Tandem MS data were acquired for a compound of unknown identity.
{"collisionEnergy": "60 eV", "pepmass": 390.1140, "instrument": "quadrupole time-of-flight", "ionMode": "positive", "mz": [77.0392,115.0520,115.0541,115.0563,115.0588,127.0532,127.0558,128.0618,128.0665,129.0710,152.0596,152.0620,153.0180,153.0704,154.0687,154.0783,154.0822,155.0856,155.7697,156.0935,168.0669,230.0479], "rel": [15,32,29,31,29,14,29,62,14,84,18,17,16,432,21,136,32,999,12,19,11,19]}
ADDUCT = [M+Na]+
FORMULA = C21H21NO3S
SMILES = c12ccccc1cccc2C(C)NC(=O)c1ccccc1S(=O)(=O)CC
